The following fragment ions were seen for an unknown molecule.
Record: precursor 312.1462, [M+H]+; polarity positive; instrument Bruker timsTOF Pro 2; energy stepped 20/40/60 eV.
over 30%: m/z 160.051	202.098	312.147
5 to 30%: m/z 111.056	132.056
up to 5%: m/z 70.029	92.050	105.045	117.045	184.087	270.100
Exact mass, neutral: 311.1382
Identify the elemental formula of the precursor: C16H18N5O2+
Fragment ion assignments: 202.098 C11H12N3O+; 160.051 C8H6N3O+; 132.056 C7H6N3+; 111.056 C5H7N2O+
Which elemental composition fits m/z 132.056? C7H6N3+
Which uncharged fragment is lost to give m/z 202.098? C5H6N2O
Write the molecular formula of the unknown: C16H17N5O2
Unsaturation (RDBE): 11
Substructure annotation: amide; methoxy; benzene ring; imidazole; pyrimidine
In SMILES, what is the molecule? c1cccc2nc(NC(=O)c3cc(OC)ncn3)n(CCC)c12
